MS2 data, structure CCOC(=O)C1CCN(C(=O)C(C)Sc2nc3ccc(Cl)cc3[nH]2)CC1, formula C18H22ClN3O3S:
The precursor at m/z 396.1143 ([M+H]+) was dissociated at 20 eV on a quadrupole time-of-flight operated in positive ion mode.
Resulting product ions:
m/z 112.076, 3 / 156.102, 6 / 158.118, 100 / 184.134, 3 / 212.128, 2 / 239.005, 59 / 396.115, 20
